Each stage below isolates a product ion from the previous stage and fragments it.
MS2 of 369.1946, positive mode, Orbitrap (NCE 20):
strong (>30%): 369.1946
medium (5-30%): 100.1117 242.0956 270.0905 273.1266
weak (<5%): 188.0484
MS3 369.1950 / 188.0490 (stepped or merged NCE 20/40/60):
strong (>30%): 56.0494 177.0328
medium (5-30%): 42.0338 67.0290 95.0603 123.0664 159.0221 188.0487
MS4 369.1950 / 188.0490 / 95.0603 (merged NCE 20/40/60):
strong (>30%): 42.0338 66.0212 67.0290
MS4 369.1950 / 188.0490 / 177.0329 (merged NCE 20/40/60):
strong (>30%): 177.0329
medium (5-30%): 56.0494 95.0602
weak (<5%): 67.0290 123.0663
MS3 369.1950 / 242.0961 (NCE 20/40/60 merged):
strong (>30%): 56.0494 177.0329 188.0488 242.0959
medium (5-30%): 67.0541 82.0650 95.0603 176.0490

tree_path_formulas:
C17H29N4O3S+, minus C11H19NO gives C6H10N3O2S+, minus CH3NO2S gives C5H7N2+
C17H29N4O3S+, minus C7H13NO gives C10H16N3O2S+
1. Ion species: [M+H]+
2. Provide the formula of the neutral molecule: C17H28N4O3S
3. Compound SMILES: CCn1cnc(S(=O)(=O)N2CCC(C(=O)N3CCC(C)CC3)CC2)c1
